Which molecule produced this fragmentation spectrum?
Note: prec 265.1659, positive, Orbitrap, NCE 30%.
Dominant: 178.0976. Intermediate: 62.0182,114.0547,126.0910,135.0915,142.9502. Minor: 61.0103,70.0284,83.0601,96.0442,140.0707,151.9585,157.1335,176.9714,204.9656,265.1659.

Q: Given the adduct [M+H]+, what is the neutral mass? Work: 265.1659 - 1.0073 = 264.1586 Da.
Q: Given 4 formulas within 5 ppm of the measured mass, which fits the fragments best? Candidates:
C13H20N4O2 0.0 ppm, 80%
C13H28OS2 +1.8 ppm, 11%
C8H21ClN8 +3.2 ppm, 60%
C10H21FN4O3 -4.3 ppm, 14%
Peak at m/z 114.0547: consistent with C5H8NO2+ from C13H20N4O2, impossible for C8H21ClN8.
The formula C13H20N4O2 best accounts for the observed fragments, at 0.0 ppm and RDBE 6.
Fragment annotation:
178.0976 C9H12N3O+, loss of morpholine (C4H9NO)
135.0915 C8H11N2+, loss of C5H10N2O2
126.0910 C7H12NO+, loss of C6H9N3O
114.0547 C5H8NO2+, loss of C8H13N3
83.0601 C4H7N2+, loss of C9H14N2O2
Which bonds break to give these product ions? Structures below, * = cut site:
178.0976 *C(=O)N1CCC(n2cc(C)cn2)C1
135.0915 *CCC(C*)n1cc(C)cn1
114.0547 *C(=O)N1CCOCC1
83.0601 *n1cc(C)cn1
In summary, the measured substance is Cc1cnn(C2CCN(C(=O)N3CCOCC3)C2)c1, of composition C13H20N4O2.
